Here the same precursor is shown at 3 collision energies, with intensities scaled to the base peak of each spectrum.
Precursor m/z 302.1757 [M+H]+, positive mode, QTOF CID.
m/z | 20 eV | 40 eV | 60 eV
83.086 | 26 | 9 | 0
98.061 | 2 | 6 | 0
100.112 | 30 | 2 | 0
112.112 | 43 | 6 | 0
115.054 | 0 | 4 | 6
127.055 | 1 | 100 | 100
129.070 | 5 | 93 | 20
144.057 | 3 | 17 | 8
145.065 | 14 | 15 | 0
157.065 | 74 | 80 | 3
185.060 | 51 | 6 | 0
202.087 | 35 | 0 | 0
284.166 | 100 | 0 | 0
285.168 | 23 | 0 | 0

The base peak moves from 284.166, C18H22NO2+, at the lowest energy to 127.055, C10H7+, at the highest.
For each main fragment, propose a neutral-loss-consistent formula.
284.166 C18H22NO2+, 202.087 C12H12NO2+, 185.060 C12H9O2+, 157.065 C11H9O+, 145.065 C10H9O+, 144.057 C10H8O+, 129.070 C10H9+, 127.055 C10H7+
Which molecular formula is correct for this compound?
C18H23NO3
Inferred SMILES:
CC(C)CC(O)CNC(=O)COc1ccc2ccccc2c1
